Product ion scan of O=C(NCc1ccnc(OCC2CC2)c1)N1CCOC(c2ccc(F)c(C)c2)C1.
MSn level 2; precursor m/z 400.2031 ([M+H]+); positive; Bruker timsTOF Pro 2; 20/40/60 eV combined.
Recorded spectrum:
117.063:4 123.061:6 137.075:7 146.053:5 149.070:6 150.073:5 151.064:34 152.087:7 161.076:4 178.104:9 196.114:98 346.157:100 400.204:51
